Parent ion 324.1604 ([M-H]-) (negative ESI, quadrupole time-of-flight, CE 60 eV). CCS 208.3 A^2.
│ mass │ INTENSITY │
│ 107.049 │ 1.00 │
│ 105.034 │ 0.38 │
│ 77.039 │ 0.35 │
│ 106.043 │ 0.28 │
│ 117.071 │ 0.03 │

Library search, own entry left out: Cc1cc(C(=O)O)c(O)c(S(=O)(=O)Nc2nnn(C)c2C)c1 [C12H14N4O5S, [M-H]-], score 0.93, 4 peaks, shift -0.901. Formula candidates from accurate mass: C20H23NO3 (-0.4 ppm), C10H24FN7O2S (-6.0 ppm), C13H28NO6P (+6.9 ppm), C14H25F2NO5 (-7.4 ppm); 30 CHNOPSFCl formulas within 10 ppm. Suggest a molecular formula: C20H23NO3. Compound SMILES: CN(Cc1ccc(OCC(=O)O)cc1)CC1CC1c1ccccc1.
